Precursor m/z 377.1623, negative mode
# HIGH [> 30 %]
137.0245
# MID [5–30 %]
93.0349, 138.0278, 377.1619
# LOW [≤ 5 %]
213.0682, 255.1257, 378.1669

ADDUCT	[M-H]-
CANDIDATE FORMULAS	C21H22N4O3 (+1.0 ppm), C9H22F4N10S (+2.6 ppm), C16H20F2N8O (-8.6 ppm); 87 CHNOPSFCl formulas within 10 ppm
FORMULA	C21H22N4O3
FRAGMENTS	93.0349 C6H5O-
SMILES	O=C(NC1CC(Cn2cccn2)CC1O)c1ccccc1Oc1cccnc1
INSTRUMENT	Bruker timsTOF Pro 2
COLLISION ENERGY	20 eV
CCS	187.6
